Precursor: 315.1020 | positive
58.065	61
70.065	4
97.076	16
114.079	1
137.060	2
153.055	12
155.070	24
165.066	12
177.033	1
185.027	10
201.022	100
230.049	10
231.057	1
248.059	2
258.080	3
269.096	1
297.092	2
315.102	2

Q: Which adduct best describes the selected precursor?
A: [M+H]+
Q: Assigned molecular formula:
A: C13H18N2O5S
Q: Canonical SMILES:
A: COc1ccc(S(=O)(=O)NCC(=O)NC2CC2)cc1OC
Q: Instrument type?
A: Orbitrap ID-X
Q: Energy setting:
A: NCE 20%
